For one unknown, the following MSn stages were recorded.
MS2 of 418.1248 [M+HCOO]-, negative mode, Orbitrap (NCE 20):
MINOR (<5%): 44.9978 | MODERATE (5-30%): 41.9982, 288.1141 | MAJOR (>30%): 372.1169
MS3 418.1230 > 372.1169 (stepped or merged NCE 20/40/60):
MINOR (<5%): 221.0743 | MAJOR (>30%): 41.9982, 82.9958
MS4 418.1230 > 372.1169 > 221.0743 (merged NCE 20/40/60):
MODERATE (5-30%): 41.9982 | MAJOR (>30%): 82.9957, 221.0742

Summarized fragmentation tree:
C20H21FN3O4S- -(CH2O2)-> C19H19FN3O2S- -(C8H6FNO)-> C11H13N2OS-
1. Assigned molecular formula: C19H20FN3O2S
2. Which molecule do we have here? N-[(3-FLUOROPHENYL)METHYL]-6-(THIOPHENE-2-AMIDO)-2-AZABICYCLO[2.2.1]HEPTANE-2-CARBOXAMIDE
3. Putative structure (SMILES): O=C(NC1CC2CC1N(C(=O)NCc1cccc(F)c1)C2)c1cccs1
